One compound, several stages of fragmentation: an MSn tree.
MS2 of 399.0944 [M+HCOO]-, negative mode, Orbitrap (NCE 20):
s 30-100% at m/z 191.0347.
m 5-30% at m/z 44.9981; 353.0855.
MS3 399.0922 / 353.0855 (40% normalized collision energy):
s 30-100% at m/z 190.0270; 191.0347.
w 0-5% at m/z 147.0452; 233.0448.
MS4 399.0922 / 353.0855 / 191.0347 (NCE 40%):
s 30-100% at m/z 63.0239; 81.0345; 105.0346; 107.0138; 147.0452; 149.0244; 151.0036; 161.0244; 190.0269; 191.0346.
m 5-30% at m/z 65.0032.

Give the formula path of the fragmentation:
C17H19O11-, minus CH2O2 gives C16H17O9-, minus C6H10O5 gives C10H7O4-
formula	C16H18O9
name	Undulatoside A
smiles	Cc1cc(=O)c2c(O)cc(OC3OC(CO)C(O)C(O)C3O)cc2o1
